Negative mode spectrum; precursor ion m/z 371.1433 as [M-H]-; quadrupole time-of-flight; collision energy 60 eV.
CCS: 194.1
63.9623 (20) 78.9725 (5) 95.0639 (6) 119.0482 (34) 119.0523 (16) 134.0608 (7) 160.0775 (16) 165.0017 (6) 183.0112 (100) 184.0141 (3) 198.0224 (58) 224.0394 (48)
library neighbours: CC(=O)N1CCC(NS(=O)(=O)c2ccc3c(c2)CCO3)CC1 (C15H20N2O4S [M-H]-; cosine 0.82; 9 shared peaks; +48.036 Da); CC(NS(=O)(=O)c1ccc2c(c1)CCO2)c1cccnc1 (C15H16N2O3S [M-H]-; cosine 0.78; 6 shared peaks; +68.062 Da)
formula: C20H24N2O3S
fragments: 224.0394 C10H10NO3S-, 198.0224 C8H8NO3S-, 183.0112 C8H7O3S-, 165.0017 C8H5O2S-, 78.9725 HNO2S-, 63.9623 O2S-
groups: tertiary amine, sulfonamide, benzene ring, pyrrolidine
smiles: CC1CC(NS(=O)(=O)c2ccc3c(c2)CCO3)CN1Cc1ccccc1
name: N-(1-benzyl-5-methylpyrrolidin-3-yl)-2,3-dihydro-1-benzofuran-5-sulfonamide
